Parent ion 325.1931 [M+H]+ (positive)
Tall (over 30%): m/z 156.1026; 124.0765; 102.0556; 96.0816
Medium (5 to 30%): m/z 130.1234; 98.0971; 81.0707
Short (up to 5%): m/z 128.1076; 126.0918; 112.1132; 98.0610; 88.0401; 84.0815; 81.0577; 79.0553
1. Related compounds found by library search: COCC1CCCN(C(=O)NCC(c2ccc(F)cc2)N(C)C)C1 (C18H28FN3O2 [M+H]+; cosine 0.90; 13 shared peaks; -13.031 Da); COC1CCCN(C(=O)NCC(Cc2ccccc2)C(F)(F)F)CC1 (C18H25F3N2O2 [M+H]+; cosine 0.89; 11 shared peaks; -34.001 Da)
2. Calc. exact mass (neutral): 324.1849
3. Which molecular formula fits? C17H25FN2O3
4. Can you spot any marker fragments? 84.0815 = tetrahydropyridinium (piperidine type)
5. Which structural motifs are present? methoxy, urea, benzene ring, piperidine, aryl fluoride
6. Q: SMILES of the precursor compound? C1CCC(COC)CN1C(=O)NCC(OC)c1ccc(F)cc1
7. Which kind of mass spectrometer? Bruker timsTOF Pro 2
8. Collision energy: 40 eV
9. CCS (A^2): 173.7
